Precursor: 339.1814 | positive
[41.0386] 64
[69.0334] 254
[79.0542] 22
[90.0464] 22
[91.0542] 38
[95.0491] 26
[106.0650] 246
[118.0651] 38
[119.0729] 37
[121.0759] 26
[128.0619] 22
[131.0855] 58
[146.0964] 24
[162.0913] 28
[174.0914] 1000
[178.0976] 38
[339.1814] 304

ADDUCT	[M+H]+
CANDIDATE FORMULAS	C11H23F5N4O2 (0.0 ppm), C19H22N4O2 (-0.5 ppm), C12H22N10S (-2.5 ppm), C12H19FN10O (+4.1 ppm); 19 CHNOPSFCl formulas within 5 ppm
FORMULA	C19H22N4O2
PRECURSOR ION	C19H23N4O2+
SMILES	O=C(NCc1ccc(N2CCCC2=O)cc1)C1CCn2cncc2C1
INSTRUMENT	Orbitrap ID-X, MSn scans merged into one pseudo-MS2
COLLISION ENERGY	merged NCE 20/40/45/60
